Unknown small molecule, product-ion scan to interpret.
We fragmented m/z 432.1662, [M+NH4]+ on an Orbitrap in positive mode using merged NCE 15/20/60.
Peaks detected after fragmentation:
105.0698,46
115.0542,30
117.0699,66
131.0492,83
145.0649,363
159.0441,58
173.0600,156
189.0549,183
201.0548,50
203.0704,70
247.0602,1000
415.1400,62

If [M+NH4]+ is correct, the neutral compound is 432.1662 - 18.0338 = 414.1324 Da.
Against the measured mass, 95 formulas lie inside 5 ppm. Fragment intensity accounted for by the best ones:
C15H22N6O6S +0.5 ppm, 100%
C19H22F3N2O3P +0.9 ppm, 100%
C14H20FN8O4P -1.3 ppm, 100%
C17H19N8O3P +1.5 ppm, 100%
C22H22O8 +2.2 ppm, 100%
Tied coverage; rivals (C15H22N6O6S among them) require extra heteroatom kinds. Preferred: C22H22O8, +2.2 ppm, RDBE 12.
Main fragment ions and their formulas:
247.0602 C13H11O5+, loss of C9H15NO3
189.0549 C11H9O3+, loss of C11H17NO5
173.0600 C11H9O2+, loss of C11H17NO6
145.0649 C10H9O+, loss of C12H17NO7
131.0492 C9H7O+, loss of C13H19NO7
Confirmed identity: beta-Peltatin, C22H22O8, c1(C2c3cc4c(c(O)c3CC3COC(=O)C32)OCO4)cc(OC)c(OC)c(OC)c1
Can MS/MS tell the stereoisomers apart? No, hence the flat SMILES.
